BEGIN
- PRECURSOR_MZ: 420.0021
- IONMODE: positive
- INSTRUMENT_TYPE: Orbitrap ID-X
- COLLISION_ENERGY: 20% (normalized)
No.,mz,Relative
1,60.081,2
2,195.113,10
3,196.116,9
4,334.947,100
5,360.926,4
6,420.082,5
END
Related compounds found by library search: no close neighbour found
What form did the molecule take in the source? [M+H]+
Possible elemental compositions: C19H12ClFNO3PS (0.0 ppm), C10H21Cl2FNO5PS2 (-2.8 ppm), C15H15Cl2N3O3S2 (+3.9 ppm); 129 CHNOPSFCl formulas within 5 ppm
Molecular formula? C15H15Cl2N3O3S2
What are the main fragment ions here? 360.926 C12H7Cl2N2O3S2+, 334.947 C11H9Cl2N2O2S2+
Precursor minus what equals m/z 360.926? C3H9N
Structural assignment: CCCNC(=O)NS(=O)(=O)c1cnccc1Sc1ccc(Cl)c(Cl)c1
Molecule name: 1-[[4-[(3,4-dichlorophenyl)thio]-3-pyridinyl]sulfonyl]-3-propylurea
